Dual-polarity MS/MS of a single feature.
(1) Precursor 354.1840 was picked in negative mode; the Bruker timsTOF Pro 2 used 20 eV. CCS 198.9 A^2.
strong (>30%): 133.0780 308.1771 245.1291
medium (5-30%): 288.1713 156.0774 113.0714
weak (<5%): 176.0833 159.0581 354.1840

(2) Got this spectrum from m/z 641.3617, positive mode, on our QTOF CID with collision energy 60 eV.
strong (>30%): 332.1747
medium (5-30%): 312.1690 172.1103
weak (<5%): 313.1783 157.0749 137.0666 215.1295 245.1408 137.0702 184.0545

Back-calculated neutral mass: 309.1858 from 354.1840 as [M+HCOO]-; 309.1862 from 641.3617 as [2M+Na]+.
formula: C16H24FN3O2
fragments: from the [M+HCOO]- precursor, 308.1771 C16H23FN3O2-; 288.1713 C16H22N3O2-; 245.1291 C14H17N2O2-; 156.0774 C6H10N3O2-; 133.0780 C5H10FN2O-
name: N-(2-fluoroethyl)-2-({[2-(3-methylphenyl)propyl]carbamoyl}amino)propanamide
smiles: Cc1cccc(C(C)CNC(=O)NC(C)C(=O)NCCF)c1
